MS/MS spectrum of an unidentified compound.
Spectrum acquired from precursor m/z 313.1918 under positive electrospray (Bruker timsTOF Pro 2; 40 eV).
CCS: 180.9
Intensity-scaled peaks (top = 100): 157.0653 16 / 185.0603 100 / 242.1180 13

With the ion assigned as [M+H]+, the free molecule has mass 313.1918 - 1.0073 = 312.1845.
26 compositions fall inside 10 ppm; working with C19H24N2O2 (+2.4 ppm; RDBE 9).
Consistent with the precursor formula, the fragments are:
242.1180 C15H16NO2+, loss of pyrrolidine (C4H9N)
185.0603 C12H9O2+, loss of C7H16N2
157.0653 C11H9O+, loss of C8H16N2O
So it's COc1ccc2cc(C(=O)NCCCN3CCCC3)ccc2c1, which fits C19H24N2O2.
